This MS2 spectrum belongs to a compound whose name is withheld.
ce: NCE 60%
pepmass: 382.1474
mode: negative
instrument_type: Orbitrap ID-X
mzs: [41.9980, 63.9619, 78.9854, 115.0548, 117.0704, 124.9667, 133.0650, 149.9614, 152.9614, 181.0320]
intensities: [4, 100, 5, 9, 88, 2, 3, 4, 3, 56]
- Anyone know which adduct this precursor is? [M-H]-
- Provide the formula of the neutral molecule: C22H25NO3S
- Write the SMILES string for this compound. Cc1cccc(C2(NC(=O)C3CCS(=O)(=O)c4ccccc43)CCCC2)c1
- Name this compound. N-[1-(3-methylphenyl)cyclopentyl]-1,1-dioxo-3,4-dihydro-2H-1lambda6-benzothiopyran-4-carboxamide
